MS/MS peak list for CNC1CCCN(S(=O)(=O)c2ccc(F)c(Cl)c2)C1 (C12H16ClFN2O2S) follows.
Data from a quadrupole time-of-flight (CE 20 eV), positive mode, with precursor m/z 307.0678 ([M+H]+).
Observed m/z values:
strong (>30%): 276.026 307.069
medium (5-30%): 192.953 221.979
Ion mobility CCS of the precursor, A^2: 165.5
